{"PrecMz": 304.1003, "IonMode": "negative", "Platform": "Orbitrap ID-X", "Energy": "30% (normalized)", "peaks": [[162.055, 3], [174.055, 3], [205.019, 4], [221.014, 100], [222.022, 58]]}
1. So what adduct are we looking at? [M-H]-
2. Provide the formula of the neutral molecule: C16H19NO3S
3. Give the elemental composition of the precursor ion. C16H18NO3S-
4. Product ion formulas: 222.022 C10H8NO3S-; 221.014 C10H7NO3S-; 205.019 C10H7NO2S-
5. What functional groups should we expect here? benzene ring, pyridine
6. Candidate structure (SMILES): Cn1c(=O)c([S+]([O-])C2CCCCC2)c(O)c2ccccc21
